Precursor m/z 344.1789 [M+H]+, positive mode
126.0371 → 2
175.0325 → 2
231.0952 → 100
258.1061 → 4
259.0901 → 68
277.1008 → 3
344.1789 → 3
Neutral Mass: 343.1718
Formula: C19H25N3OS
Fragments: 259.0901 C14H15N2OS+; 258.1061 C14H16N3S+; 231.0952 C13H15N2S+
Rdbe: 9
Smiles: CCC1CCc2nc3sc(C(=O)NC4CCCC4)c(N)c3cc2C1
Instrument: Orbitrap ID-X
Collision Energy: 60% (normalized)
